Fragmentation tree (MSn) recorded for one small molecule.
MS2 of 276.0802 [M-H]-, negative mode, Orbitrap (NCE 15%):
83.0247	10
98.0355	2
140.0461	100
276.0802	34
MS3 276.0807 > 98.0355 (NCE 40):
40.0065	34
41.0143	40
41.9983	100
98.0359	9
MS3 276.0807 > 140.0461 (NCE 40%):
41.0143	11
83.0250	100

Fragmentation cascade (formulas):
C13H14N3O2S- -(C10H10OS)-> C3H4N3O-
C13H14N3O2S- -(C8H8S)-> C5H6N3O2-
1. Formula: C13H15N3O2S
2. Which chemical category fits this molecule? Benzene and substituted derivatives
3. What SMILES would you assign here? CC(=O)NC1=NN(C(C)=O)C(C)(c2ccccc2)S1
